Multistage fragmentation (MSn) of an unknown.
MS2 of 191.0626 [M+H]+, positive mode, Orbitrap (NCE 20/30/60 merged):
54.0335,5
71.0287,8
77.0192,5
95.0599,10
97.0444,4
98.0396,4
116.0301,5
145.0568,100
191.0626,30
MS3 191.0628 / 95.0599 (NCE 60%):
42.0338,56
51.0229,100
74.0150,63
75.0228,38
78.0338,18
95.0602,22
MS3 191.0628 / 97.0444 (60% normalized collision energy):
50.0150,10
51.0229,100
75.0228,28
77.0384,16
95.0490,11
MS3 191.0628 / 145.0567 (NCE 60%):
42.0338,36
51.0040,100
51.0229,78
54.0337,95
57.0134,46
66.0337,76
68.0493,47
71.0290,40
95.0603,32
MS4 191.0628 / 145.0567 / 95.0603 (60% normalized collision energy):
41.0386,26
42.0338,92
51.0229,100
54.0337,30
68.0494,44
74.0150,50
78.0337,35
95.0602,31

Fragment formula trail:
C7H9F2N2O2+, minus C2H2F2O2 gives C5H7N2+
C7H9F2N2O2+, minus CH2O2 gives C6H7F2N2+, minus CF2 gives C5H7N2+
What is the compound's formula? C7H8F2N2O2. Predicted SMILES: Cc1cc(C(F)F)nn1CC(=O)O.
